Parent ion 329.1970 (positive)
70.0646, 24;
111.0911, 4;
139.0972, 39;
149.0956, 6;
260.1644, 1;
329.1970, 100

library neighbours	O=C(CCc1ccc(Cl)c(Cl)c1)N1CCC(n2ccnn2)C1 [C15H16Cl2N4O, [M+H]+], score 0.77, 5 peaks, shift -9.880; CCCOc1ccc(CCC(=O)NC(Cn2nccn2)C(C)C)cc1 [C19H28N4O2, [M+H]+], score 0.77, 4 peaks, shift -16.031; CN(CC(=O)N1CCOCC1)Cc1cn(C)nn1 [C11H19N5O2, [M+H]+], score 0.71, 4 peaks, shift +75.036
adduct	[M+H]+
neutral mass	328.1899
formula	C18H24N4O2
rdbe	9
smiles	CCCOc1ccc(CCC(=O)N2CCC(n3ccnn3)C2)cc1
instrument	Orbitrap ID-X
collision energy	NCE 15
